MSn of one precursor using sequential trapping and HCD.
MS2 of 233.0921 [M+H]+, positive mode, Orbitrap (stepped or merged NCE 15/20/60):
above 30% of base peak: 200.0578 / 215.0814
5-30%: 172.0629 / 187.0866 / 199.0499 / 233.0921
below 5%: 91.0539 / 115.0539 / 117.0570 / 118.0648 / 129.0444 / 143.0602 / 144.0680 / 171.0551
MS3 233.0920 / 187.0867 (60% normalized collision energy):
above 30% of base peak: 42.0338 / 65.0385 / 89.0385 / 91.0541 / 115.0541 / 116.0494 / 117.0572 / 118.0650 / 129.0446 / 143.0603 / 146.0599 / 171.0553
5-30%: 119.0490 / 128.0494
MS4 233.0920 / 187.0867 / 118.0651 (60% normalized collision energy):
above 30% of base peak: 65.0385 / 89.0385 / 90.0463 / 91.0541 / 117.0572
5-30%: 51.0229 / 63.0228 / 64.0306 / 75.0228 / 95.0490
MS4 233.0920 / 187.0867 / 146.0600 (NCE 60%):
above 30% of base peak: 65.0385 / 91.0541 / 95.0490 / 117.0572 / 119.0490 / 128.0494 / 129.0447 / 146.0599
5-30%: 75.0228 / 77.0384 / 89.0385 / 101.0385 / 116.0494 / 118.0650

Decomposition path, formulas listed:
C12H13N2O3+, minus CH2O2 gives C11H11N2O+, minus C2H3N gives C9H8NO+
FORMULA	C12H12N2O3
SMILES	COc1ccccc1-c1nn(C)cc1C(=O)O
